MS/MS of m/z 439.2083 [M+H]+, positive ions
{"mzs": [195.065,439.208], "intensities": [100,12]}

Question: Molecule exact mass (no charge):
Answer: 438.2016
Question: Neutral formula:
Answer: C22H26N6O4
Question: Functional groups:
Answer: amide; methoxy; benzene ring; pyrrolidine; imidazole; pyrimidine
Question: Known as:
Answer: 9-methyl-6-[5-(3,4,5-trimethoxybenzoyl)-octahydropyrrolo[3,4-c]pyrrol-2-yl]-9H-purine
Question: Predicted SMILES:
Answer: COc1cc(C(=O)N2CC3CN(c4ncnc5c4ncn5C)CC3C2)cc(OC)c1OC
Question: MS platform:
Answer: Orbitrap ID-X
Question: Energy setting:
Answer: 30% (normalized)
